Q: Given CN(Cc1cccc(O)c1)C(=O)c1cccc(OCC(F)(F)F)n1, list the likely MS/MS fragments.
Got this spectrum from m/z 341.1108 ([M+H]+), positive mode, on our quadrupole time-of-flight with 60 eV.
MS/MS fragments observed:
Dominant, over 30% at m/z 77.039 [C6H5+] 107.050 [C7H7O+].
Intermediate, 5 to 30% at m/z 79.055 [C6H7+].
Ion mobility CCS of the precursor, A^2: 175.2
